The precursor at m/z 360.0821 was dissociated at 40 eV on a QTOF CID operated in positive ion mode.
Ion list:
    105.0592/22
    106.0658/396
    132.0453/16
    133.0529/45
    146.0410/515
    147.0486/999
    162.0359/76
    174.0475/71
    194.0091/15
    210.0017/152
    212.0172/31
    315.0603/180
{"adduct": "[M+H]+", "candidate_formulas": "C15H8F3N7O (+1.6 ppm), C17H14FN3O3S (+2.3 ppm), C8H17F4N3O6S (-7.2 ppm), C15H14ClN7S (+7.9 ppm), C16H22ClNO2S2 (-9.0 ppm); 118 CHNOPSFCl formulas within 10 ppm", "formula": "C17H14FN3O3S", "fragments": "315.0603 C16H12FN2O2S+; 210.0017 C9H5FNO2S+; 146.0410 C9H5FN+", "smiles": "O=S(=O)(Nc1ccc(CC(N)=O)cc1)c1ccc(F)c2ncccc12"}
